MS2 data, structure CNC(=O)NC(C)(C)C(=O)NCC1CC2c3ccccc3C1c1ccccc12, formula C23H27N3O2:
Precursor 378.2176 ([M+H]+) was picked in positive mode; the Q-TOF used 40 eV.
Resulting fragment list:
304.1709 20 C21H22NO+
276.1758 41 C20H22N+
236.1444 55 C17H18N+
219.1176 100 C17H15+
178.0786 61 C14H10+
115.0876 15 C5H11N2O+
98.0973 16 C6H12N+
91.0553 14 C7H7+
Collision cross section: 194.9
